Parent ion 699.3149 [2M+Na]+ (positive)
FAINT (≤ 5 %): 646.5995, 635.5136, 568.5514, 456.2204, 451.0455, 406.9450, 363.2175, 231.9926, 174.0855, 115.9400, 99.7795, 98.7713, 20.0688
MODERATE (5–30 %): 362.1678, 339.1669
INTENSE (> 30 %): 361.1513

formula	C20H22N2O3
groups	amide, benzene ring
smiles	O(c1ccccc1)c1ccccc1C(C)NC(=O)C1(C(=O)NC)CC1
instrument	Bruker timsTOF Pro 2
collision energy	stepped 20/40/60 eV
ccs	279.6
